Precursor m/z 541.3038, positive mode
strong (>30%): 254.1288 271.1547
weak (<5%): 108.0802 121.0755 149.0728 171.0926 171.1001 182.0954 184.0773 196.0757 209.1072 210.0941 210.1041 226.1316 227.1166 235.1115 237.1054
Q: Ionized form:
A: [2M+H]+
Q: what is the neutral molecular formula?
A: C15H18N4O
Q: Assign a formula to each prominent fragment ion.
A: 271.1547 C15H19N4O+; 254.1288 C15H16N3O+; 121.0755 C7H9N2+
Q: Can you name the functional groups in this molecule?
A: amide; primary amine; benzene ring; imidazole
Q: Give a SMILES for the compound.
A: NCc1cccc(NC(=O)C2CCc3cncn3C2)c1
Q: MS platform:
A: Bruker timsTOF Pro 2
Q: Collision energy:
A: 60 eV
Q: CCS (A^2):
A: 224.6
